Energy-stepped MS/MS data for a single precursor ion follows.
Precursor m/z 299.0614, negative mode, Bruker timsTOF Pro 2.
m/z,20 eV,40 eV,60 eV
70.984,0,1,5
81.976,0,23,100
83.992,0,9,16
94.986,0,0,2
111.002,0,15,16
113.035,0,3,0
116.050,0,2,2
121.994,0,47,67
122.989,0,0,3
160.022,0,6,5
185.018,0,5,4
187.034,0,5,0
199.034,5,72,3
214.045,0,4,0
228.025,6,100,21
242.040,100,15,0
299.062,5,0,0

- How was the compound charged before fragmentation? [M-H]-
- Provide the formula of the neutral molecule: C14H12N4O2S
- Compound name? N-methyl-2-{7-oxo-3-phenyl-6H,7H-[1,2]thiazolo[4,5-d]pyrimidin-6-yl}acetamide
- Write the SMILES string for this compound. CNC(=O)Cn1cnc2c(-c3ccccc3)nsc2c1=O
